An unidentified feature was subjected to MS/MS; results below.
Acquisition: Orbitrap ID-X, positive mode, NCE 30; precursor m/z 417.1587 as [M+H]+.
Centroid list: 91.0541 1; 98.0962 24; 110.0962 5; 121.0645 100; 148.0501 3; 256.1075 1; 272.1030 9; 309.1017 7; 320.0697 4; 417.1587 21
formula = C20H24N4O4S
groups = methoxy; sulfonamide; benzene ring; pyridine; piperidine
smiles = COc1cccc(Cn2nc3ccc(S(=O)(=O)N4CCC(C)CC4)cn3c2=O)c1
